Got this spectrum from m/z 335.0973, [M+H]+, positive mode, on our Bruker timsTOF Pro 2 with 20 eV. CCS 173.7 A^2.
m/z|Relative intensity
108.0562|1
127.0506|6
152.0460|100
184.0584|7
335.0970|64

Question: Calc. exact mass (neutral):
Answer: 334.0889
Question: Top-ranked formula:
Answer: C12H13F3N4O4
Question: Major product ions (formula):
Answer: 184.0584 C6H9F3NO2+, 152.0460 C6H6N3O2+, 127.0506 C5H7N2O2+
Question: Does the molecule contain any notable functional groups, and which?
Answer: carboxylic acid; methoxy; urea; pyrrolidine; pyrimidine; trifluoromethyl
Question: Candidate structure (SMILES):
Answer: COc1nccc(NC(=O)N2CC(C(=O)O)C(C(F)(F)F)C2)n1
Question: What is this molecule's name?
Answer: (3S,4S)-1-[(2-methoxypyrimidin-4-yl)carbamoyl]-4-(trifluoromethyl)pyrrolidine-3-carboxylic acid
